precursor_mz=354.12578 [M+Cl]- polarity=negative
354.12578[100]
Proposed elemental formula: C13H25N3O4S
Determine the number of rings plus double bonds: 3
Instrument: Orbitrap ID-X
Collision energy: stepped or merged NCE 15/20/60
